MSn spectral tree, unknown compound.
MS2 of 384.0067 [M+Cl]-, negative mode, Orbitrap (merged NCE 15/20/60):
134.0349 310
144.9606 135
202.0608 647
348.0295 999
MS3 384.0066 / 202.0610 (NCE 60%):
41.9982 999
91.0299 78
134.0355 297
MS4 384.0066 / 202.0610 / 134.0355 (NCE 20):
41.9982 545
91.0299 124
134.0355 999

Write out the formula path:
C16H13Cl3N3O2-, minus C6H5Cl3 gives C10H8N3O2-, minus C4H4O gives C6H4N3O-
Formula: C16H13Cl2N3O2
Smiles: O=C(Nc1ccnc(NC(=O)C2CC2)c1)c1c(Cl)cccc1Cl
